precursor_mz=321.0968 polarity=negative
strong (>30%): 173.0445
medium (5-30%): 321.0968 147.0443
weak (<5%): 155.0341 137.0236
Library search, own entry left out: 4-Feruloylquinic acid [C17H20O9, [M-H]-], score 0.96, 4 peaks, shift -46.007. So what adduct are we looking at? [M-H]-. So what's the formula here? C16H18O7. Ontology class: Organooxygen compounds. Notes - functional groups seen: carboxylic acid; ester; alcohol; benzene ring. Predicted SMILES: O=C(C=Cc1ccccc1)OC1C(O)CC(O)(C(=O)O)CC1O. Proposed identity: 4-O-Cinnamoylquinic acid. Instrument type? Orbitrap ID-X. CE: 20% (normalized).
